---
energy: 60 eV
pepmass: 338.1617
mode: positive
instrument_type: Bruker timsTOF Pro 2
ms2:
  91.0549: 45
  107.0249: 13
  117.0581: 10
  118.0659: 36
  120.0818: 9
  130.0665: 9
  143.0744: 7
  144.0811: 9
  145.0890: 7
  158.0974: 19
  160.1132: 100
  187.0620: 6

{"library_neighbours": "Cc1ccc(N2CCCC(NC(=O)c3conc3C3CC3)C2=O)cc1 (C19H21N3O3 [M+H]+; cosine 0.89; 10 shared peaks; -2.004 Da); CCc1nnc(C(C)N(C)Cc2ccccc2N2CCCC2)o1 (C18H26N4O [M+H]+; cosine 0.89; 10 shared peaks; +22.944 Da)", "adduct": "[M+H]+", "neutral_mass": "337.1539", "candidate_formulas": "C18H19N5O2 (+1.6 ppm), C10H20F5N5O2 (+2.1 ppm), C13H19F4N5O (+5.5 ppm); 38 CHNOPSFCl formulas within 10 ppm", "formula": "C18H19N5O2", "fragments": "160.1132 C11H14N+, 158.0974 C11H12N+, 144.0811 C10H10N+, 130.0665 C9H8N+, 120.0818 C8H10N+, 118.0659 C8H8N+, 117.0581 C8H7N+, 91.0549 C7H7+", "rdbe": "12", "smiles": "Cc1ccc(N2CCCC(Nc3ncnc4onc(C)c34)C2=O)cc1", "name": "3-({3-methyl-[1,2]oxazolo[5,4-d]pyrimidin-4-yl}amino)-1-(4-methylphenyl)piperidin-2-one"}
